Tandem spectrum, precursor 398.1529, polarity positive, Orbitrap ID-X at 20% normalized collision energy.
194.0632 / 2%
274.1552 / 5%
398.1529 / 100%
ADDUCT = [M+H]+
NEUTRAL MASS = 397.1460
FORMULA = C21H23N3O3S
FRAGMENTS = 274.1552 C15H20N3O2+
GROUPS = amide, methoxy, benzene ring, thiophene, pyrazole
SMILES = COc1ccc(-c2cc3n(n2)CCCN(C(=O)Cc2cccs2)C3)cc1OC
